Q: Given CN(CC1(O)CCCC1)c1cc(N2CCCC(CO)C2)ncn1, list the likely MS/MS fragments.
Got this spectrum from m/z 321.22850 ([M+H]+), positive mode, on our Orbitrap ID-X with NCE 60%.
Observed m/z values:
mass/charge  Abund [%]    Annotation
======================================
223.15535    100          C11H19N4O+
81.06944     65           C6H9+
79.05378     28           C6H7+
151.09742    20           C7H11N4+
221.13975    15           C11H17N4O+
191.12879    14           C10H15N4+
205.14469    12           C11H17N4+
235.15543    12           C12H19N4O+
137.08191    10           C6H9N4+
177.11337    10           C9H13N4+
303.21860    9            C17H27N4O+
163.09726    8            C8H11N4+
321.22937    4            C17H29N4O2+
53.03820     4            C4H5+
98.09608     4            C6H12N+
